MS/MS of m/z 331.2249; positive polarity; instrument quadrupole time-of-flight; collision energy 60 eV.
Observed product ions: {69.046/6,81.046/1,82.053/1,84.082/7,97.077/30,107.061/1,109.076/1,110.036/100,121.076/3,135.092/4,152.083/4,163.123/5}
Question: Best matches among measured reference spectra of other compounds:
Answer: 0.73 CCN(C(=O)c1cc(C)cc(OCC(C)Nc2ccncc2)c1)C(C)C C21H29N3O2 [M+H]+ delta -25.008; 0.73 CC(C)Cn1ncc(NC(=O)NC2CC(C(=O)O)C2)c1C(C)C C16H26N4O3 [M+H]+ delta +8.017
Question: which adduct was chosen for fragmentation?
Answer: [M+H]+
Question: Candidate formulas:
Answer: C17H26N6O (+2.5 ppm), C16H31ClN4O (-3.1 ppm), C19H35ClS (+8.6 ppm); 17 CHNOPSFCl formulas within 10 ppm
Question: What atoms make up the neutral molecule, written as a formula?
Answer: C17H26N6O
Question: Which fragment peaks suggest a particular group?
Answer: 84.082 = tetrahydropyridinium (piperidine type)
Question: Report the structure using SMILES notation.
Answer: CCn1ccnc1C1CCCCN1C(=O)c1cnn(C(C)C)c1N
